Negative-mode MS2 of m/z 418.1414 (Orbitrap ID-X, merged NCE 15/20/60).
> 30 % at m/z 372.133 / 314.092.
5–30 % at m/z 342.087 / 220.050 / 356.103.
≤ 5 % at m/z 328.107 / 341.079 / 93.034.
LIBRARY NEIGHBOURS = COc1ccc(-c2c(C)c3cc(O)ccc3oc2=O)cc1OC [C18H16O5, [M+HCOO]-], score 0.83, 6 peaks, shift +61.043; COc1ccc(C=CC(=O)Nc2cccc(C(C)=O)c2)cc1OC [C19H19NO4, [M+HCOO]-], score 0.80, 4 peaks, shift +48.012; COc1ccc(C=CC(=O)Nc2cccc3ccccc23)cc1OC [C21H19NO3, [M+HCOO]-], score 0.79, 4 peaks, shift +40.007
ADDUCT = [M+HCOO]-
FORMULA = C22H19N3O3
CLASS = Diphenylethers
SMILES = COc1cc2ncnc(Nc3ccc(Oc4ccccc4)cc3)c2cc1OC
